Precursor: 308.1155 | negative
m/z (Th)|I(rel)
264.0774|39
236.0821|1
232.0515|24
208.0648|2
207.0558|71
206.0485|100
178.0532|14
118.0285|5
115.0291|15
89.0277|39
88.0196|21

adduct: [M-H]-
formula: C16H15N5O2
fragments: 264.0774 C15H10N3O2-; 232.0515 C14H6N3O-; 89.0277 C6H3N-
rdbe: 12
groups: amide; benzene ring
smiles: C(=O)(NC)c1cccc(NC(=O)c2ccc3c(c2)nnn3C)c1
instrument: Bruker timsTOF Pro 2
collision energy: 60 eV
ccs: 180.7
